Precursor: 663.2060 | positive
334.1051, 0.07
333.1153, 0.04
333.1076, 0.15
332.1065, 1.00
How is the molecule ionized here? [2M+H]+. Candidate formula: C16H17N3O3S. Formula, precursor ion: C32H35N6O6S2+. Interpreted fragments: 332.1065 C16H18N3O3S+. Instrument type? Bruker timsTOF Pro 2. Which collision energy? 20 eV. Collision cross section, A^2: 247.7.
